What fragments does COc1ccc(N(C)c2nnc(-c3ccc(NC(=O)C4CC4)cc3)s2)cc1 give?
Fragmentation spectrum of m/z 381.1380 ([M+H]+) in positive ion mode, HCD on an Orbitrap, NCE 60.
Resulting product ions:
[381.1381:0.42 C20H21N4O2S+|325.0755:0.33 C16H13N4O2S+|313.1121:0.58 C16H17N4OS+|298.0886:0.78|297.0808:0.34 C15H13N4OS+|293.1288:0.35|226.0864:0.33|225.1023:0.61|180.0479:0.57|165.0243:0.74|150.0245:0.62|148.0630:0.96|147.0551:1.00|133.0395:0.34|119.0602:0.41|69.0333:0.55 C4H5O+]
